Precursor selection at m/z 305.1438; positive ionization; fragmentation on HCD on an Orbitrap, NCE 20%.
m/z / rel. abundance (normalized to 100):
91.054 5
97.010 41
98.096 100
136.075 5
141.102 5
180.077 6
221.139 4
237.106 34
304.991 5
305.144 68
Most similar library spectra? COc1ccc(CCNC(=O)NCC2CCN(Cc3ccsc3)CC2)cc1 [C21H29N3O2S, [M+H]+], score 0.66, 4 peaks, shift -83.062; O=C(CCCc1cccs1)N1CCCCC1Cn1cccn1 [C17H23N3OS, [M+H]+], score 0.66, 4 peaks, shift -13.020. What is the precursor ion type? [M+H]+. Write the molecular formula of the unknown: C15H20N4OS. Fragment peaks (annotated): 237.106 C12H17N2OS+, 141.102 C7H13N2O+, 136.075 C8H10NO+, 98.096 C6H12N+, 97.010 C5H5S+. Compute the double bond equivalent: 8. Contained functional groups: urea, piperidine, thiophene, imidazole. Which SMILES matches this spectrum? O=C(NCc1cccs1)N1CCC(Cn2ccnc2)CC1.
